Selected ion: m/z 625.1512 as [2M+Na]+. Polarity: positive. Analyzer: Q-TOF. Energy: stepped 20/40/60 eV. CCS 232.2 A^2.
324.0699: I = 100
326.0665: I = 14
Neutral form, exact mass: 301.0806
State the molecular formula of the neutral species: C13H19NO3S2
Can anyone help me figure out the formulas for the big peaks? 324.0699 C13H19NNaO3S2+
